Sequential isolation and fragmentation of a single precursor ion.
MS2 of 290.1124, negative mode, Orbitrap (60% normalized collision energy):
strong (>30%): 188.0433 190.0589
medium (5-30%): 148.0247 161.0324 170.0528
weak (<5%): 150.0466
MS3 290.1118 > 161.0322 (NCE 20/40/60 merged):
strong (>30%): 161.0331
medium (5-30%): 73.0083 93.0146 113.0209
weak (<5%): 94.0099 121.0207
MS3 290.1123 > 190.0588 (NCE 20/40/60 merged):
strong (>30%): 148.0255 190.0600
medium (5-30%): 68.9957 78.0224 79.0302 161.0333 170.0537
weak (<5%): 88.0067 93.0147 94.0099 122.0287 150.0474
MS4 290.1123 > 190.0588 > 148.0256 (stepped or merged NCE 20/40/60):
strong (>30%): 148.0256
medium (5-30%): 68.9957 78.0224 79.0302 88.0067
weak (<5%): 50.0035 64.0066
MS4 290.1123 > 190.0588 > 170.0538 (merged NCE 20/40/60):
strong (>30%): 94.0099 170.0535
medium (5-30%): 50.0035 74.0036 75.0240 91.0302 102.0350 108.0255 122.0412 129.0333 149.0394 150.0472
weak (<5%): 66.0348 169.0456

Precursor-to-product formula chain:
C12H15F3N3O2- -(C6H11NO2)-> C6H4F3N2-
C12H15F3N3O2- -(C5H8O2)-> C7H7F3N3- -(C2H4N)-> C5H3F3N2-
C12H15F3N3O2- -(C5H8O2)-> C7H7F3N3- -(FH)-> C7H6F2N3-
1. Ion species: [M-H]-
2. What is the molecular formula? C12H16F3N3O2
3. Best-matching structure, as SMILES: CC(C)(C)OC(=O)N1CCc2c(C(F)(F)F)n[nH]c2C1
